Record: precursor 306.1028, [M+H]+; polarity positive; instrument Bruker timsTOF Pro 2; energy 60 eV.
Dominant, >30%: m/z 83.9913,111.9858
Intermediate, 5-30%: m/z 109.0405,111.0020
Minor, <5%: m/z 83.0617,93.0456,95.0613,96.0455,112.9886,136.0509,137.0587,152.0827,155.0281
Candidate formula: C13H15N5O2S
Q: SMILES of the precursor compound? COc1ccnc(N2CCN(C(=O)c3cscn3)CC2)n1
